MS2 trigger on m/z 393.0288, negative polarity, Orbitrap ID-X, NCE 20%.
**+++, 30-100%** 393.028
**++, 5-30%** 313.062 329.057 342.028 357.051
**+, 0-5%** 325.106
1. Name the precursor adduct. [M-H]-
2. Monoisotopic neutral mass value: 394.0375
3. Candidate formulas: C11H12F5N2O6P (+1.9 ppm), C18H10N4O5S (-2.8 ppm), C8H14ClF3N8OS2 (-3.0 ppm), C19H16Cl2O5 (-3.6 ppm), C11H17Cl2FN2O8 (+3.7 ppm); 123 CHNOPSFCl formulas within 5 ppm
4. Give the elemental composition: C19H16Cl2O5
5. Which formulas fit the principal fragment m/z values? 357.051 C19H14ClO5-; 342.028 C18H11ClO5-; 329.057 C18H14ClO4-; 313.062 C18H14ClO3-
6. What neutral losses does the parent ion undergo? ClH (hydrogen chloride) to 357.051
7. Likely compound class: Depsides and depsidones
8. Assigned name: Ustin II
9. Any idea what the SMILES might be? CC=C(C)c1c(Cl)c(O)c(C)c2c1Oc1cc(O)c(Cl)c(C)c1C(=O)O2
